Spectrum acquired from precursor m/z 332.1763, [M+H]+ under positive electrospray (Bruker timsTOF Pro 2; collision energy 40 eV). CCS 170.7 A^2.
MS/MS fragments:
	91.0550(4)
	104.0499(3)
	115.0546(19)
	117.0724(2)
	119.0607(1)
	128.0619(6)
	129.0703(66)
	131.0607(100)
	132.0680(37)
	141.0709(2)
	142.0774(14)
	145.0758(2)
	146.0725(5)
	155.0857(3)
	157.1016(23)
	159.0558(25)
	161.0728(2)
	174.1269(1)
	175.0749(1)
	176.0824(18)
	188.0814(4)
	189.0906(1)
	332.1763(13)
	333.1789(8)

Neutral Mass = 331.1685
Precursor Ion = C21H22N3O+
Fragments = 159.0558 C9H7N2O+; 157.1016 C12H13+; 132.0680 C8H8N2+; 131.0607 C8H7N2+; 129.0703 C10H9+
Diagnostic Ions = 91.0550 = benzyl/tropylium
Formula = C21H21N3O
Rdbe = 13
Groups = amide; benzene ring; pyridine
Smiles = O=C(Cc1c[nH]c2ncccc12)NCC1CC12CCc1ccccc12
